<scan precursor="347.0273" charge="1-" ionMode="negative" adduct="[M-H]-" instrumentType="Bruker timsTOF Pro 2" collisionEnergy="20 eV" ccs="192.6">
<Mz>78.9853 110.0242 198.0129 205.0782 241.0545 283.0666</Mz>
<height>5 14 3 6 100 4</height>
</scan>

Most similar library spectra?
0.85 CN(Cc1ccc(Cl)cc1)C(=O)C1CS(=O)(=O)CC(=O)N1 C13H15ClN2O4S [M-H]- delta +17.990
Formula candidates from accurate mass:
C13H14ClFN2O4S (-0.3 ppm), C15H18Cl2O3S (-2.3 ppm), C16H13ClN2O3S (+3.0 ppm), C9H15ClF5O4P (+8.4 ppm); 137 CHNOPSFCl formulas within 10 ppm
Which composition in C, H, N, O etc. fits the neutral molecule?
C13H14ClFN2O4S
Major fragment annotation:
205.0782 C11H10FN2O-, 110.0242 C5H4NO2-, 78.9853 CH3O2S-
Translate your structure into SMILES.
CN(Cc1ccc(F)cc1Cl)C(=O)C1CS(=O)(=O)CC(=O)N1
